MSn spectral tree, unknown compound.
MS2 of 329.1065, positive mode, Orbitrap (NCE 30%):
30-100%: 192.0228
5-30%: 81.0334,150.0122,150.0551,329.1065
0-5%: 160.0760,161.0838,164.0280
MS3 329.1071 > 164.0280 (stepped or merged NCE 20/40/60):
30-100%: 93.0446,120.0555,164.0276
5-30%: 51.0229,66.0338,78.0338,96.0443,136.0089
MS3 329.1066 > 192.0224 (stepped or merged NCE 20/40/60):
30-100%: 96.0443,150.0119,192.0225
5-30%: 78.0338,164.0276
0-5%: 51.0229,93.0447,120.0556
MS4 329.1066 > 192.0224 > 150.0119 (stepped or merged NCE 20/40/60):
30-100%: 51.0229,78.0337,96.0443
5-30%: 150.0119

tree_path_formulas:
C16H17N4O2S+ -(C9H11NO2)-> C7H6N3S+
C16H17N4O2S+ -(C8H11NO)-> C8H6N3OS+ -(C2H2O)-> C6H4N3S+
Which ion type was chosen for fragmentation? [M+H]+. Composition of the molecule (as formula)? C16H16N4O2S. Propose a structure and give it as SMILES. CCOc1ccc(NC(=O)CSc2nnc3ccccn23)cc1.
